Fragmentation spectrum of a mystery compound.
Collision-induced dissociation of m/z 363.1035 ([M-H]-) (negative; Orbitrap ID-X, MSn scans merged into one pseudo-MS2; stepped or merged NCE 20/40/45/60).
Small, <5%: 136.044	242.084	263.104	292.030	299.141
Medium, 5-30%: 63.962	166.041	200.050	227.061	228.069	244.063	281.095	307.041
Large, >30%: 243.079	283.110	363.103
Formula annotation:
C15H17FN6O2S
Contained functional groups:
sulfonamide, pyridine, aryl fluoride
What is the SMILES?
CC(C)(C)NS(=O)(=O)c1cncc(-c2cc(F)c3nc(N)nn3c2)c1
